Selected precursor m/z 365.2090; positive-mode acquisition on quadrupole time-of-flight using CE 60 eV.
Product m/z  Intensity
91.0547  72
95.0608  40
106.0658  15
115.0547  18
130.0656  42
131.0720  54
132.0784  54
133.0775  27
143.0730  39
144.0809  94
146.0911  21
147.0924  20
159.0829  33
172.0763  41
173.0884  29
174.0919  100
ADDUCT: [M+H]+
CANDIDATE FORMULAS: C20H24N6O (+1.5 ppm), C16H29FN2O6 (+2.1 ppm), C25H26F2 (+4.0 ppm); 43 CHNOPSFCl formulas within 10 ppm
FORMULA: C20H24N6O
SMILES: Cc1cccc(-n2nnc(C(=O)N3CCCC(c4cc(C)n[nH]4)C3)c2C)c1
